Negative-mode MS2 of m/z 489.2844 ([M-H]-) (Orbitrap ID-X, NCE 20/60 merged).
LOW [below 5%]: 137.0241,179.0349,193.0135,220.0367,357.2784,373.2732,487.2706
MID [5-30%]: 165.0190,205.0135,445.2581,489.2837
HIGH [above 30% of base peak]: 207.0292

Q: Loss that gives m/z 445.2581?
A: C2H4O
Q: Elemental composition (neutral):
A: C28H42O7
Q: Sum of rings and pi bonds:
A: 8
Q: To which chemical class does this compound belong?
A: Lipids and lipid-like molecules > Prenol lipids > Sesquiterpenoids
Q: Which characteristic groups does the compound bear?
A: aldehyde, phenol, alcohol, benzene ring
Q: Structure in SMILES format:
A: CC(C)CC(c1c(O)c(C=O)c(O)c(C=O)c1O)C1CCC(C)(O)C2CC(C(C)(C)O)CCC12C
Q: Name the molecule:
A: Macrocarpal J
